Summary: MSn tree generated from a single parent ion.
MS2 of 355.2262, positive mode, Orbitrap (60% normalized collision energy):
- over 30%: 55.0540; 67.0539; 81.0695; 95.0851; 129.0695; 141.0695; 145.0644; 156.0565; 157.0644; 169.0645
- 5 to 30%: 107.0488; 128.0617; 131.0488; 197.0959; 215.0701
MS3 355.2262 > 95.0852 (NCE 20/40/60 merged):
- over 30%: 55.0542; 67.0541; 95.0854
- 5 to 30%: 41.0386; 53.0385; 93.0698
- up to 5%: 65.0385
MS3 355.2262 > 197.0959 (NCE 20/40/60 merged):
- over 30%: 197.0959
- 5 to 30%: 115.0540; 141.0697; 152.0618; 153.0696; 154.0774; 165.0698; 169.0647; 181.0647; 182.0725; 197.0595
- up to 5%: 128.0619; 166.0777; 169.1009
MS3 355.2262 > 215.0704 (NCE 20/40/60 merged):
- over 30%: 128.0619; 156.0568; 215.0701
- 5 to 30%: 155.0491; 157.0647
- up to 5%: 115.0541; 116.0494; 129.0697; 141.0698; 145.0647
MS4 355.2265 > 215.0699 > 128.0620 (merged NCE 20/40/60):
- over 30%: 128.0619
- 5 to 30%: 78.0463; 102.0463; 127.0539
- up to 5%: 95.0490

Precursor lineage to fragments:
C23H31O3+ -(C16H20O3)-> C7H11+
C23H31O3+ -(C9H18O2)-> C14H13O+
C23H31O3+ -(C10H20)-> C13H11O3+ -(C3H3O3)-> C10H8+
- Ionization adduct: [M+H-2H2O]+
- Which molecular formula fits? C23H34O5
- Class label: Benzenoids > Benzene and substituted derivatives > Phenoxyacetic acid derivatives
- Tentative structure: CCCCCC(O)CCC1C(O)CC2Cc3c(cccc3OCC(=O)O)CC21
- Name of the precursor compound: Treprostinil
